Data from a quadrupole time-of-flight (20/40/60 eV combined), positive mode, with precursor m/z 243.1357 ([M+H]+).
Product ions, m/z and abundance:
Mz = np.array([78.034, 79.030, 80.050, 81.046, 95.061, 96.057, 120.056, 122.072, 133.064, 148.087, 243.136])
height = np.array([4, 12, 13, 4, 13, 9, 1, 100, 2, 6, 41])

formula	C12H14N6
name	4-[4-(pyrimidin-2-yl)piperazin-1-yl]pyridazine
smiles	n1cc(N2CCN(c3ncccn3)CC2)ccn1
